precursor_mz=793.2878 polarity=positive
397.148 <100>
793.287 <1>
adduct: [2M+H]+
formula: C21H18F2N4O2
rdbe: 14
instrument: Bruker timsTOF Pro 2
collision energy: 20 eV
ccs: 285.1
